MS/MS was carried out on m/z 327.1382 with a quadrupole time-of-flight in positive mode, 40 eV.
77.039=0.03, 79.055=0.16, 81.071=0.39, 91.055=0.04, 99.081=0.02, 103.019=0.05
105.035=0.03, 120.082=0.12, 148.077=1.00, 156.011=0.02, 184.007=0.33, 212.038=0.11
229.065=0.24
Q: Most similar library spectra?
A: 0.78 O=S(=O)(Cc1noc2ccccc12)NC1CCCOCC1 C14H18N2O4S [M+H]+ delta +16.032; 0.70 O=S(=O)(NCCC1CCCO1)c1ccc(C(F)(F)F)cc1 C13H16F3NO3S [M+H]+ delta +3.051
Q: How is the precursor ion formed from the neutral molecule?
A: [M+H]+
Q: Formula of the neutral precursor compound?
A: C15H22N2O4S
Q: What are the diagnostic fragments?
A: 105.035 = benzoyl, 77.039 = phenyl
Q: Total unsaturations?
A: 6
Q: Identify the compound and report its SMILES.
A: CN(C)C(=O)c1cccc(S(=O)(=O)NC2CCCOCC2)c1
